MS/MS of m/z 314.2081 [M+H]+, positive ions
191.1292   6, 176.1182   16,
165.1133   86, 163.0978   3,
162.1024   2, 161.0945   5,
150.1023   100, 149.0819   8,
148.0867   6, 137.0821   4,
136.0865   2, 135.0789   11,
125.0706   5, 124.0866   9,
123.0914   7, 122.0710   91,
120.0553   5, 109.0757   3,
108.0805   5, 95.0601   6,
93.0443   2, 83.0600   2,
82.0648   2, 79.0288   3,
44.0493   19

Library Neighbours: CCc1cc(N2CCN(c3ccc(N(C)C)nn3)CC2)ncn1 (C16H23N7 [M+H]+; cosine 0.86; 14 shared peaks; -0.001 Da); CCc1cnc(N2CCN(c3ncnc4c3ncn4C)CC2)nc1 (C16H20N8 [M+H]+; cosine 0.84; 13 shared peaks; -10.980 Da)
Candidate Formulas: C15H27N3O4 (+2.1 ppm), C16H23N7 (-2.1 ppm), C13H29F2N3OS (+2.8 ppm), C18H26F3N (-2.9 ppm), C10H28ClN7O2 (+4.9 ppm); 6 CHNOPSFCl formulas within 5 ppm
Formula: C16H23N7
Fragments: 165.1133 C8H13N4+; 150.1023 C8H12N3+; 122.0710 C6H8N3+
Smiles: CCc1cnc(N2CCN(c3ccc(N(C)C)nn3)CC2)nc1
Name: 6-[4-(5-Ethylpyrimidin-2-yl)piperazin-1-yl]-N,N-dimethylpyridazin-3-amine
Instrument: Orbitrap ID-X
Collision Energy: 60% (normalized)
